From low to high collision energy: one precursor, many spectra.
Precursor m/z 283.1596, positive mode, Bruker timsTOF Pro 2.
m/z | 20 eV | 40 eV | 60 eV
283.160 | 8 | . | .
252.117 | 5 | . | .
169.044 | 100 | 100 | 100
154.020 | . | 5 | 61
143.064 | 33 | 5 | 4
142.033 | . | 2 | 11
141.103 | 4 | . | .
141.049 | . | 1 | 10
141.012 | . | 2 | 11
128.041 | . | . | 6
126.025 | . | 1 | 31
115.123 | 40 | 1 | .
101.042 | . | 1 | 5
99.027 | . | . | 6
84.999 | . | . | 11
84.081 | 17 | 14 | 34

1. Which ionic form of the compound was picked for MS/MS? [M+H]+
2. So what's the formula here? C13H22N4OS
3. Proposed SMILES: CCc1nc(NC(=O)N2CCCC2CNC)sc1C
